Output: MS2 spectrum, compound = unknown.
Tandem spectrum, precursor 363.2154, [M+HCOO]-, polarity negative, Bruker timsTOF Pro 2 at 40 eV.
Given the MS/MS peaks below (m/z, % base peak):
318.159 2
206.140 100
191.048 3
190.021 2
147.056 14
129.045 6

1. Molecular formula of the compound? C16H26N6O
2. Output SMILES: C1CC(CNC(=O)NCC=C(C)C)N(c2cc(NC)ncn2)C1
